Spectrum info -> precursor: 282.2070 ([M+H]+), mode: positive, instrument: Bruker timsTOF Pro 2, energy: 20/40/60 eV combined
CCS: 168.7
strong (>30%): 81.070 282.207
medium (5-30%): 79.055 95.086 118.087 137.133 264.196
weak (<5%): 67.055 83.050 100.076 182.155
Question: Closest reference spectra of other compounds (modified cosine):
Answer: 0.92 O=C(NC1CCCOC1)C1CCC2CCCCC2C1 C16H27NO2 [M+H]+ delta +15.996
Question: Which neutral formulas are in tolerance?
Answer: C16H27NO3 (+2.2 ppm), C11H28ClN5O (+5.3 ppm), C9H24FN7O2 (+7.7 ppm); 8 CHNOPSFCl formulas within 10 ppm
Question: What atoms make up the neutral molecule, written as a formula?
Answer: C16H27NO3
Question: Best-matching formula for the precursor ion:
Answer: C16H28NO3+
Question: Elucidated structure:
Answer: O=C(NC1(CO)CCOC1)C1CCCC2CCCCC21
